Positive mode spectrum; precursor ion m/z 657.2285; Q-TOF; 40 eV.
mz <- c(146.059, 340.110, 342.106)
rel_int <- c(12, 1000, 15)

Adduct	[2M+Na]+
Formula	C16H19N3O2S
Groups	amide; thiazole
Smiles	O=C(NC1(c2nccs2)CCCC1)c1noc2c1CCCC2
